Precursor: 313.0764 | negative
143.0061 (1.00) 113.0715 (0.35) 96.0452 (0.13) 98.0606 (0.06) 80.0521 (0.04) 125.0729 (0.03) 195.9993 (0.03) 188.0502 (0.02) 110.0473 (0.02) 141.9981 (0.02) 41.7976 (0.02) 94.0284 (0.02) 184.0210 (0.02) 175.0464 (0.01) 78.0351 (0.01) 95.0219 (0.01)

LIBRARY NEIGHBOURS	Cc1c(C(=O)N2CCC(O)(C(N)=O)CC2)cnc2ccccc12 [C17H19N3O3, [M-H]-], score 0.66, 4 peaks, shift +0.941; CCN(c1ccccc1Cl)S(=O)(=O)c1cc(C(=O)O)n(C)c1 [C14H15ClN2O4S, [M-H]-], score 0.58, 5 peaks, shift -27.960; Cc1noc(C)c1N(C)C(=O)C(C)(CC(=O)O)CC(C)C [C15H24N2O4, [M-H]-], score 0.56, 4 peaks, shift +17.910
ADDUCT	[M-H]-
CANDIDATE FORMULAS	C7H15F5N4O2S (+0.3 ppm), C14H16ClFN2O3 (+1.0 ppm), C13H13F3N4S (+7.6 ppm), C22H15Cl (-8.1 ppm); 62 CHNOPSFCl formulas within 10 ppm
FORMULA	C14H16ClFN2O3
FRAGMENTS	143.0061 C7H5ClF-, 113.0715 C5H9N2O-, 96.0452 C5H6NO-
GROUPS	carboxylic acid; lactam; tertiary amine; benzene ring; aryl fluoride; aryl chloride
SMILES	CN(Cc1ccc(F)cc1Cl)C1CCN(CC(=O)O)C1=O
INSTRUMENT	Bruker timsTOF Pro 2
COLLISION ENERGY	40 eV
CCS	171.1
